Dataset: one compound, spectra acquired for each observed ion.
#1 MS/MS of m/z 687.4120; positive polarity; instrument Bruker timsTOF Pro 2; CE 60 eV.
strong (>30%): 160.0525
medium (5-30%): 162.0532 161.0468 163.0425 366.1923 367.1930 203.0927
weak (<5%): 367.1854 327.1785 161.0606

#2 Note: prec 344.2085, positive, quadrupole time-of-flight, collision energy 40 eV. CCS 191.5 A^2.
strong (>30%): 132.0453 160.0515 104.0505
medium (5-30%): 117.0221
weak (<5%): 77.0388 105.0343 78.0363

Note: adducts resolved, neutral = 343.2024 from 687.4120 as [2M+H]+, 343.2012 from 344.2085 as [M+H]+.
- Molecular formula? C18H25N5O2
- Can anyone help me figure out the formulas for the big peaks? from the [2M+H]+ precursor, 203.0927 C10H11N4O+, 160.0525 C8H6N3O+
- Compound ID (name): 2-[N-(2-cyclohexylethyl)-1-(1-methyl-1H-1,2,3-benzotriazol-5-yl)formamido]acetamide
- Inferred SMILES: Cn1nnc2cc(C(=O)N(CCC3CCCCC3)CC(N)=O)ccc21
